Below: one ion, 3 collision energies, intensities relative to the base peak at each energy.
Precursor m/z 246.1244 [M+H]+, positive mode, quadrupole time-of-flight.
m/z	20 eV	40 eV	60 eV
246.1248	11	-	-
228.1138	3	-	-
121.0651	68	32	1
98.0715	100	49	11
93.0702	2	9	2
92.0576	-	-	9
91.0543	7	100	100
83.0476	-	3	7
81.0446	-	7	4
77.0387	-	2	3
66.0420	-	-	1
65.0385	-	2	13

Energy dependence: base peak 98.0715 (C4H8N3+) at low CE -> 91.0543 (C7H7+) at high CE.
1. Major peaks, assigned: 121.0651 C8H9O+, 98.0715 C4H8N3+, 91.0543 C7H7+, 65.0385 C5H5+
2. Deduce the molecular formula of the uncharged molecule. C13H15N3O2
3. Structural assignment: COc1ccccc1CC(=O)Nc1ccn(C)n1
